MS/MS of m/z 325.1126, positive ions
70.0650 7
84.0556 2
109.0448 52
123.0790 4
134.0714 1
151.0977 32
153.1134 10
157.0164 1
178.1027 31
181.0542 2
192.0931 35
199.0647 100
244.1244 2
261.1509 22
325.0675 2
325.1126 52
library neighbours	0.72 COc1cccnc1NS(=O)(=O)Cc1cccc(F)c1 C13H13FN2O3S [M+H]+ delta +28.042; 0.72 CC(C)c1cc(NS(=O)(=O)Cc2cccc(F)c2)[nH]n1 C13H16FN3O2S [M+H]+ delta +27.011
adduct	[M+H]+
neutral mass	324.1056
candidate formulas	C14H17FN4O2S (-0.9 ppm), C14H14F6N2 (-2.5 ppm), C16H18ClFN2O2 (+3.8 ppm); 30 CHNOPSFCl formulas within 5 ppm
formula	C14H17FN4O2S
fragments	199.0647 C7H11N4OS+, 151.0977 C7H11N4+, 109.0448 C7H6F+
smiles	Cc1nc(C2CCCN2S(=O)(=O)Cc2cccc(F)c2)n[nH]1
name	3-{1-[(3-FLUOROPHENYL)METHANESULFONYL]PYRROLIDIN-2-YL}-5-METHYL-4H-1,2,4-TRIAZOLE
instrument	Orbitrap ID-X
collision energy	NCE 20
